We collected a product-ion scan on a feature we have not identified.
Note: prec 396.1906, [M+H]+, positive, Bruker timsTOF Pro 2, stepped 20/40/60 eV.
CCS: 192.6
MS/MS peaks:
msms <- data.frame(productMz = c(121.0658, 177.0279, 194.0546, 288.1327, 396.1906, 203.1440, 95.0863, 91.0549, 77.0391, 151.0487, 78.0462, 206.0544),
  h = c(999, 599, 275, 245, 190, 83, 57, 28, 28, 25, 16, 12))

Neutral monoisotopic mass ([M+H]+): 396.1906 - 1.0073 = 395.1833 Da
At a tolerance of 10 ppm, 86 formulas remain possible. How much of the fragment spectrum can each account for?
C22H25N3O4 -3.0 ppm, 100%
C20H24F3N3O2 +3.2 ppm, 100%
C18H21N9O2 +3.8 ppm, 100%
The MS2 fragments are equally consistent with C20H24F3N3O2 and with C22H25N3O4; C20H24F3N3O2 is the formula (+3.2 ppm, RDBE 9).
Annotated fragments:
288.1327 C13H17F3N3O+, loss of C7H8O
194.0546 C6H7F3N3O+, loss of C14H18O
177.0279 C6H4F3N2O+, loss of C14H21NO
95.0863 C7H11+, loss of C13H14F3N3O2
Structural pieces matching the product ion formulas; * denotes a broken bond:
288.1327 *C1(CNC(=O)c2cnn(CC(F)(F)F)c2)CCCCC1
194.0546 *NC(=O)c1cnn(CC(F)(F)F)c1
177.0279 *C(=O)c1cnn(CC(F)(F)F)c1
95.0863 *CC1(*)CCCCC1
Best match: c1cc(C2(CNC(=O)c3cnn(CC(F)(F)F)c3)CCCCC2)ccc1OC [C20H24F3N3O2]
